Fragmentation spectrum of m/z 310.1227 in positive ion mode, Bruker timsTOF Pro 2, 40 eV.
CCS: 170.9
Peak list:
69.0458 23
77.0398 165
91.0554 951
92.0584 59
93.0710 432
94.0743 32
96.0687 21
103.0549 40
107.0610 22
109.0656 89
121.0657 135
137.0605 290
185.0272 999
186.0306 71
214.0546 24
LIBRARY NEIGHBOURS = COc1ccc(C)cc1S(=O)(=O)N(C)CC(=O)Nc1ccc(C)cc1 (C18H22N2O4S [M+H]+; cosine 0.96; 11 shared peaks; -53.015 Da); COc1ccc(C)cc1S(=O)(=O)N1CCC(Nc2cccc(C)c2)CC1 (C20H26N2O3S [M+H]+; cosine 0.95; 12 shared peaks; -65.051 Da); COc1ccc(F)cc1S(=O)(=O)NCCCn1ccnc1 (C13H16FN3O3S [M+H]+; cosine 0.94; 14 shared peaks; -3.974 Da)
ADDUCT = [M+H]+
NEUTRAL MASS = 309.1147
FORMULA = C14H19N3O3S
FRAGMENTS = 185.0272 C8H9O3S+; 121.0657 C8H9O+; 93.0710 C7H9+; 91.0554 C7H7+; 77.0398 C6H5+
SMILES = COc1ccc(C)cc1S(=O)(=O)NCCCn1ccnc1
